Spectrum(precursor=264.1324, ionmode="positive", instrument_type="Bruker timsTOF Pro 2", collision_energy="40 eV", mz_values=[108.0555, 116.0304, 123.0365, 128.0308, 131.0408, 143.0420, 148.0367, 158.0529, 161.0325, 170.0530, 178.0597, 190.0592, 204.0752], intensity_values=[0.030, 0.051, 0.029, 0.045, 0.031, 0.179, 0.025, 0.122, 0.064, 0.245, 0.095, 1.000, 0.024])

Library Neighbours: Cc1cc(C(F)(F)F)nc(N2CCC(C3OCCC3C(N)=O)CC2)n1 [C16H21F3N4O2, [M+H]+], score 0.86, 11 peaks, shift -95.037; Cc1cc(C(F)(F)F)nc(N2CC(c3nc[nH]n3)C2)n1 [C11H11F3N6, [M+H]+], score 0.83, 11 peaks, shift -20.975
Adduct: [M+H]+
Formula: C11H16F3N3O
Fragments: 190.0592 C7H7F3N3+; 178.0597 C6H7F3N3+; 170.0530 C7H6F2N3+; 158.0529 C6H6F2N3+; 143.0420 C6H5F2N2+
Groups: alcohol, pyrimidine, trifluoromethyl
Smiles: CCCC(O)CNc1nc(C)cc(C(F)(F)F)n1
